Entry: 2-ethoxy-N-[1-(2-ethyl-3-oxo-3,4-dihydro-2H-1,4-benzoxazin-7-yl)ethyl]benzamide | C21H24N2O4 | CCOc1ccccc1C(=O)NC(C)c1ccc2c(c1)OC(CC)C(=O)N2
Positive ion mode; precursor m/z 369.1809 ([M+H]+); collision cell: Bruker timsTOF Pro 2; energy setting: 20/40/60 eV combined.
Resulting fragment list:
69.034:89[C4H5O+] 91.054:96[C7H7+] 119.050:79[C8H7O+] 136.076:229[C8H10NO+] 149.060:125[C9H9O2+] 162.056:90[C9H8NO2+] 166.087:89[C9H12NO2+] 204.103:999[C12H14NO2+]
